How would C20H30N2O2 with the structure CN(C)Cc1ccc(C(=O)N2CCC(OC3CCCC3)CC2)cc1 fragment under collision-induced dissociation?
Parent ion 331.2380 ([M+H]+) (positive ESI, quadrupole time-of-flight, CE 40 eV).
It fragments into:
286.180 6 C18H24NO2+
258.186 23 C17H24NO+
218.118 3 C13H16NO2+
200.107 18 C13H14NO+
190.123 4 C12H16NO+
189.116 4 C12H15NO+
174.092 4 C11H12NO+
172.113 28 C12H14N+
168.139 5 C10H18NO+
162.092 8 C10H12NO+
146.097 37 C10H12N+
131.087 3
129.071 3
119.050 12 C8H7O+
118.067 3 C8H8N+
118.042 4 C8H6O+
105.071 21 C8H9+
105.034 4 C7H5O+
91.055 100 C7H7+
82.066 9 C5H8N+
CCS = 201.6
